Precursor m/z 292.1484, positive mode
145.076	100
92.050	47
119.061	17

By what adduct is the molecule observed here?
[M+H]+
Empirical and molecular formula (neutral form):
C15H21N3OS
Best-matching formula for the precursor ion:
C15H22N3OS+
What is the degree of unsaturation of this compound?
7
Detected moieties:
amide; thioether; benzene ring; imidazole
What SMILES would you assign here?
CC(NC(=O)CSC(C)(C)C)c1nc2ccccc2[nH]1
What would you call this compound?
N-[(1S)-1-(1H-1,3-benzodiazol-2-yl)ethyl]-2-(tert-butylsulfanyl)acetamide
Instrument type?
Bruker timsTOF Pro 2
Energy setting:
60 eV
Collision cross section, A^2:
172.2
